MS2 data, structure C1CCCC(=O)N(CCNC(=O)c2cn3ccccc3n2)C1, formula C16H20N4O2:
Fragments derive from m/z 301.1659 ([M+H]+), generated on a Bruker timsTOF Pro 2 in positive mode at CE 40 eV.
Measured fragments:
**Strong, 30-100%** 140.1079
**Medium, 5-30%** 112.1130; 145.0404; 188.0823
**Weak, 0-5%** 98.0605; 139.1238; 144.0564
Collision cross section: 169.9
